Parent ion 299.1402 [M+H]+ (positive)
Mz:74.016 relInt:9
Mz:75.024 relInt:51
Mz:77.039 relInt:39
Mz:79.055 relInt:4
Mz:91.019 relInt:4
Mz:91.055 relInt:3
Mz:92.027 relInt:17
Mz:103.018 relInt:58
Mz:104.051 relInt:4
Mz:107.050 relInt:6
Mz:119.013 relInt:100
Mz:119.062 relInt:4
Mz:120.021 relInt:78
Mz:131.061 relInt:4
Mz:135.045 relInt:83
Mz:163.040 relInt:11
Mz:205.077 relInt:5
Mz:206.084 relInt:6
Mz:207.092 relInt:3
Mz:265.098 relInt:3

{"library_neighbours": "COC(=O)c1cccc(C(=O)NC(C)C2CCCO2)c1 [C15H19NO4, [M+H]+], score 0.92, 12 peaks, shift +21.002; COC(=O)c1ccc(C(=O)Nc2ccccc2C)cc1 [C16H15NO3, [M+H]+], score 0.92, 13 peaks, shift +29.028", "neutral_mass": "298.1317", "candidate_formulas": "C10H18N8OS (+1.7 ppm), C17H18N2O3 (+4.0 ppm), C10H15FN8O2 (+9.1 ppm); 33 CHNOPSFCl formulas within 10 ppm", "formula": "C17H18N2O3", "fragments": "135.045 C8H7O2+, 120.021 C7H4O2+, 119.013 C7H3O2+, 103.018 C7H3O+, 75.024 C6H3+", "smiles": "COC(=O)c1cccc(C(=O)Nc2ccccc2N(C)C)c1", "instrument": "Bruker timsTOF Pro 2", "collision_energy": "60 eV"}
